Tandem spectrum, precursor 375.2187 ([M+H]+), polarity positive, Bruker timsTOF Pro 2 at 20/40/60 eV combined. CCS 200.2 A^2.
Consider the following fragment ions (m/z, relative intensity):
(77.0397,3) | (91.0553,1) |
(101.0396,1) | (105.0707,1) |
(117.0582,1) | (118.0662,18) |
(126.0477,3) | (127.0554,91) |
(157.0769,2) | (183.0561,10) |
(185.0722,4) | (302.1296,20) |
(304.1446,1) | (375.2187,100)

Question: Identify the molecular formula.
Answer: C23H26N4O
Question: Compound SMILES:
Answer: CC(C)N(C)Cc1ccccc1CNC(=O)c1cnnc(-c2ccccc2)c1
Question: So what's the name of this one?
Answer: N-[(2-{[methyl(propan-2-yl)amino]methyl}phenyl)methyl]-6-phenylpyridazine-4-carboxamide
